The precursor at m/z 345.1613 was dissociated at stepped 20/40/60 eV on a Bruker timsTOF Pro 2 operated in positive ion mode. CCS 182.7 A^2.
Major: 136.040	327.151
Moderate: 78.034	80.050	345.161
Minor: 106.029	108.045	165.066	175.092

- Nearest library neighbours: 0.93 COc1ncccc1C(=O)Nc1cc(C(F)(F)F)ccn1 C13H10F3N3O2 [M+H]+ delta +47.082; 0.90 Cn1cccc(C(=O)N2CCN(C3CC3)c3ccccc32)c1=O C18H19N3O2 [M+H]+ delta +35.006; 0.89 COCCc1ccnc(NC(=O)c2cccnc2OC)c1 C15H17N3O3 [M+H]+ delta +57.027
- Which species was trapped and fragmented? [M+H]+
- State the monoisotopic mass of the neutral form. 344.1536
- Candidate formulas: C12H27ClFN4O2P (-1.1 ppm), C19H21FN2O3 (+1.2 ppm), C16H25ClF4O (+3.0 ppm), C17H26FO4P (-3.6 ppm); 60 CHNOPSFCl formulas within 10 ppm
- What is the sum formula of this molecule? C19H21FN2O3
- In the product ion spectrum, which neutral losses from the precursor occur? H2O (water) to 327.151
- Identify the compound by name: 4-[(3-fluorophenyl)methyl]-1-(2-methoxypyridine-3-carbonyl)piperidin-4-ol
- Elucidated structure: COc1ncccc1C(=O)N1CCC(O)(Cc2cccc(F)c2)CC1
